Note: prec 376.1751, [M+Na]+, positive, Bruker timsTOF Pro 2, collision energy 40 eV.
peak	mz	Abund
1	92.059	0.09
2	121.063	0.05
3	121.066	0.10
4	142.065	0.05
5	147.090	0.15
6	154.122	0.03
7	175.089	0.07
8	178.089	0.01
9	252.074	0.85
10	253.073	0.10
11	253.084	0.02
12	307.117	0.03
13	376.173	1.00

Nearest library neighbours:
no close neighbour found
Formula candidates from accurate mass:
C16H24FN5O3 (-1.2 ppm), C19H23N5O2 (+2.0 ppm), C12H28FN7S2 (+7.7 ppm), C12H28N5O5P (+8.7 ppm), C17H22F3N5 (+8.9 ppm); 34 CHNOPSFCl formulas within 10 ppm
What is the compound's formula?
C19H23N5O2
Write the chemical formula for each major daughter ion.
252.074 C12H11N3NaO2+; 147.090 C7H12N2Na+; 142.065 C10H8N+; 121.066 C8H9O+
Which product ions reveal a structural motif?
121.066 = methoxybenzyl
Elucidated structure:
COc1ccc(Cn2ccc(NC(=O)N3CCC(C)(C#N)CC3)n2)cc1
